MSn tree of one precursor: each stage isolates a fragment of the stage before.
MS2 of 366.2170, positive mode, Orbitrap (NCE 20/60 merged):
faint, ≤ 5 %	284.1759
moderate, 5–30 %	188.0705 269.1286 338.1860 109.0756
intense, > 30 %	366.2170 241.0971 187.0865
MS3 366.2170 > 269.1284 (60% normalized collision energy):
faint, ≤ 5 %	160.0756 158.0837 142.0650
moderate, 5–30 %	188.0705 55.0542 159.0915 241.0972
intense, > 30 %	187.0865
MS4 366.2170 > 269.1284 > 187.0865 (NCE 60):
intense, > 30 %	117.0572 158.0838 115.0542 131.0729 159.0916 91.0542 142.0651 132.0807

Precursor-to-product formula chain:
C22H28N3O2+ -(C6H11N)-> C16H17N2O2+ -(C5H6O)-> C11H11N2O+
Ionization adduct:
[M+H]+
Which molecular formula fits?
C22H27N3O2
Annotated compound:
N-[5-(AZEPANE-1-CARBONYL)-2-METHYLQUINOLIN-7-YL]CYCLOBUTANECARBOXAMIDE
Which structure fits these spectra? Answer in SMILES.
Cc1ccc2c(C(=O)N3CCCCCC3)cc(NC(=O)C3CCC3)cc2n1
